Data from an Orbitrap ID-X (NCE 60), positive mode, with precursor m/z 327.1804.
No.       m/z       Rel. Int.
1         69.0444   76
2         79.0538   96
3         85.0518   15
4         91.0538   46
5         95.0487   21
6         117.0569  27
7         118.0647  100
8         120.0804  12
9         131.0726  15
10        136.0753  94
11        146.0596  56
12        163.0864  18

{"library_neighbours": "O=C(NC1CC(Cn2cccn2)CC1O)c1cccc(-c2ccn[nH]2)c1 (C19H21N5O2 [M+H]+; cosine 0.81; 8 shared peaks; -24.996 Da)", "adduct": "[M+H]+", "neutral_mass": "326.1743", "formula": "C18H22N4O2", "precursor_ion": "C18H23N4O2+", "fragments": "146.0596 C9H8NO+; 136.0753 C8H10NO+; 118.0647 C8H8N+; 79.0538 C6H7+; 69.0444 C3H5N2+", "smiles": "O=C(NC1CC(Cn2cccn2)CC1O)c1ccnc2c1CCC2"}
